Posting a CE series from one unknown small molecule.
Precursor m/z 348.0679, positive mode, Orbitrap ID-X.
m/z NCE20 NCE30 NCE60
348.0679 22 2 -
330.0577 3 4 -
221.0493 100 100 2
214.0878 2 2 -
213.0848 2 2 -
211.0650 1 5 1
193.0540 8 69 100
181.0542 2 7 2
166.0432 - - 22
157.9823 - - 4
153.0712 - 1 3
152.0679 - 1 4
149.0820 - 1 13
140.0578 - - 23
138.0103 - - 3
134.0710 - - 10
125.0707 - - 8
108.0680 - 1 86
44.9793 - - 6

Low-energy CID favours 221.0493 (C9H9N4OS+), whereas high-energy CID favours 193.0540 (C8H9N4S+).
Q: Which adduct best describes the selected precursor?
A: [M+H]+
Q: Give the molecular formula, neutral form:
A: C15H14ClN5OS
Q: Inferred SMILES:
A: Cc1cc(C)n2nc(SCC(=O)Nc3ccc(Cl)cc3)nc2n1
